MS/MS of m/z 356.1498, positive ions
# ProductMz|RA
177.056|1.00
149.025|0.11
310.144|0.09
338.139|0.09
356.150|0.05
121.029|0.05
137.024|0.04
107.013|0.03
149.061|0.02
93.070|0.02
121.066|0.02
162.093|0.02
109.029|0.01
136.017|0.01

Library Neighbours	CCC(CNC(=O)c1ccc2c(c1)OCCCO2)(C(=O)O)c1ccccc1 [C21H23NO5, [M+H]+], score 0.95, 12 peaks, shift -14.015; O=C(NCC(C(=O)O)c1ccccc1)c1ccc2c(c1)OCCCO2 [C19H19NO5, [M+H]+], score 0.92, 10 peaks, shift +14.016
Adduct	[M+H]+
Formula	C20H21NO5
Fragments	310.144 C19H20NO3+; 177.056 C10H9O3+; 149.025 C8H5O3+
Neutral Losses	CH2O2 (formic acid (or H2O + CO)) to 310.144
Smiles	CC(CNC(=O)c1ccc2c(c1)OCCCO2)(C(=O)O)c1ccccc1
Instrument	Bruker timsTOF Pro 2
Collision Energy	20/40/60 eV combined
Ccs	184.5
